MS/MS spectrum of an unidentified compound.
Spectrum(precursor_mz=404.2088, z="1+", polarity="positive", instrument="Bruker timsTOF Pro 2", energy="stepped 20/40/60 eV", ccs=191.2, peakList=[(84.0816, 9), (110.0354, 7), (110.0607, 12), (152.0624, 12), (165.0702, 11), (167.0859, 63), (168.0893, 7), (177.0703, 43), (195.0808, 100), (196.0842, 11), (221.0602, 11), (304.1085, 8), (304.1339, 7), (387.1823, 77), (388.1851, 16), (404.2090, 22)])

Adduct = [M+H]+
Neutral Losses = H3N (ammonia) to 387.1823
Formula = C23H25N5O2
Smiles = NC(=O)c1ncn(C2CCN(C(=O)C3CC3c3ccc4ccccc4c3)CC2)c1N
